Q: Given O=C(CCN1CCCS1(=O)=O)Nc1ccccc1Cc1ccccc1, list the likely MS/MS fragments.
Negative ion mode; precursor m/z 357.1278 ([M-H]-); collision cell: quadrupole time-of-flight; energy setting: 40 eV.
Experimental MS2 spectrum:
strong (>30%): 120.012 [C3H6NO2S-] 91.982 [CH2NO2S-]
medium (5-30%): 182.097 [C13H12N-]
weak (<5%): 64.970 [HO2S-] 208.077 [C14H10NO-] 236.110 63.963 [O2S-]
Ion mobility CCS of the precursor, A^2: 184.3
